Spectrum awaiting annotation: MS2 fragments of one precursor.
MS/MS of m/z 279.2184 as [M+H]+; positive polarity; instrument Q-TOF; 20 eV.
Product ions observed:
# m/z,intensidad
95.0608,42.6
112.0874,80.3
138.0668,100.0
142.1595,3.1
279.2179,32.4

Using [M+H]+, the arithmetic 279.2184 - 1.0073 gives 278.2111 Da for M.
10 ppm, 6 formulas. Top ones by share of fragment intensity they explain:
C15H26N4O +1.7 ppm, 100%
C13H31N2O2P -4.3 ppm, 81%
C14H31ClN2O -4.9 ppm, 46%
C8H23FN10 +7.2 ppm, 36%
C15H26N4O was retained as the molecular formula: +1.7 ppm, RDBE 5, best fragment agreement.
So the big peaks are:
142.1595 C9H20N+, loss of C6H7N3O
138.0668 C6H8N3O+, loss of C9H19N
112.0874 C5H10N3+, loss of C10H17NO
95.0608 C5H7N2+, loss of C10H20N2O
Spectrum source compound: CC1CC(C)(C)CCC1NC(=O)NCc1nccn1C, C15H26N4O.
